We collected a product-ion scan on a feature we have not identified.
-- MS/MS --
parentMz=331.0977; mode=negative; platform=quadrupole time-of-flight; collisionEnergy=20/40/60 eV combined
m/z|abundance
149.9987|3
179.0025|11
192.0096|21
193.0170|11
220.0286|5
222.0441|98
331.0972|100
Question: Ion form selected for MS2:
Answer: [M-H]-
Question: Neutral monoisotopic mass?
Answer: 332.1040
Question: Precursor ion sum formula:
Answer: C16H16ClN4O2-
Question: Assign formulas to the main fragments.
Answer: 222.0441 C10H9ClN3O-, 193.0170 C9H6ClN2O-, 179.0025 C8H4ClN2O-
Question: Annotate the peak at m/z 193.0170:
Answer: C9H6ClN2O-
Question: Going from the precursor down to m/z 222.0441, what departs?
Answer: C6H7NO
Question: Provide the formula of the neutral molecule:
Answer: C16H17ClN4O2
Question: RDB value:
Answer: 10
Question: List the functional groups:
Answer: tertiary amine; benzene ring; pyrimidine; aryl chloride
Question: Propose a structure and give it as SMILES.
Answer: C(c1nc2ccc(Cl)cc2c(=O)[nH]1)N(C)Cc1c(C)noc1C
